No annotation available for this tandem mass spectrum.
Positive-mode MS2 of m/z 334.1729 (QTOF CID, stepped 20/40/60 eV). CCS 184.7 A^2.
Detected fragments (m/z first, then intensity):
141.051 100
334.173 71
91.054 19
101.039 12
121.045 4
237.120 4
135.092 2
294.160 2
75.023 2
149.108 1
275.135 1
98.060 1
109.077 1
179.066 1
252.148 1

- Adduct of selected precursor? [M+H]+
- Assigned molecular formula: C18H21F2N3O
- Connectivity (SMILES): Cc1nn(Cc2cccc(C(F)F)c2)c(C)c1C1CCCC(=O)N1
